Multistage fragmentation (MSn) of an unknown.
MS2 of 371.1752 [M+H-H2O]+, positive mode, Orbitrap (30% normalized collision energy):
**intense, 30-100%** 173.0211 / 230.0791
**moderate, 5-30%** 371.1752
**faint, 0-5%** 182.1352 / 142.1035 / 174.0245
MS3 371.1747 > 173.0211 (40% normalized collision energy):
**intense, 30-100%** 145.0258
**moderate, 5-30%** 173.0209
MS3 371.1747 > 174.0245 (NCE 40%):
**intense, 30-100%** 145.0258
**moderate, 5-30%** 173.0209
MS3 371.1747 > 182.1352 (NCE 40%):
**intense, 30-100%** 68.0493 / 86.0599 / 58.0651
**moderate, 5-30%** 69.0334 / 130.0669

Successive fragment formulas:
C17H23BF3N2O3+ -(C9H19BN2O2)-> C8H4F3O+
Molecular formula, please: C17H24BF3N2O4
Propose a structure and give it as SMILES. CC(C)CC(NC(=O)C(C)(C)NC(=O)c1ccccc1C(F)(F)F)B(O)O
